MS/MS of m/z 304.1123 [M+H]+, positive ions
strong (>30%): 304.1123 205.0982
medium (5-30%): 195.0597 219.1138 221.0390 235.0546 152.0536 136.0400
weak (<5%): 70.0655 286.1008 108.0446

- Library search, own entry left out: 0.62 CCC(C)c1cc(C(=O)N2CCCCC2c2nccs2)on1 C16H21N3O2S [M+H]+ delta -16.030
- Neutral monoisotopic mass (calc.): 303.1041
- Identify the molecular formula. C15H17N3O2S
- Which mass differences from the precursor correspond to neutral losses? H2O (water) to 286.1008
- Substructure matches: amide, piperidine, thiazole
- Structure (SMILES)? O=C(c1cc(C2CC2)on1)N1CCCCC1c1nccs1
- Identity: 1-(5-cyclopropyl-1,2-oxazole-3-carbonyl)-2-(1,3-thiazol-2-yl)piperidine
- MS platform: Bruker timsTOF Pro 2
- CE: 20 eV
- Collision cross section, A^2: 170.3
